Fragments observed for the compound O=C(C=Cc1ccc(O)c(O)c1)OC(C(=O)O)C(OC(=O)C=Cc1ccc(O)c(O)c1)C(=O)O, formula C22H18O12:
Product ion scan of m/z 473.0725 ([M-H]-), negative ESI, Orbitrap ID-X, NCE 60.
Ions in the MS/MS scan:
59.0137  5% C2H3O2-; 72.9929  6% C2HO3-; 87.0086  19% C3H3O3-; 103.0036  5% C3H3O4-; 112.9880  2% C4HO4-; 134.0374  3% C8H6O2-; 135.0450  100% C8H7O2-; 149.0091  44% C4H5O6-; 161.0244  6% C9H5O3-; 163.0401  4% C9H7O3-; 179.0348  39% C9H7O4-; 191.0347  3% C10H7O4-; 219.0293  3% C11H7O5-
